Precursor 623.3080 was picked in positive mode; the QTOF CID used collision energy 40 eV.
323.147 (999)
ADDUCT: [2M+Na]+
FORMULA: C16H20N4O2
FRAGMENTS: 323.147 C16H20N4NaO2+
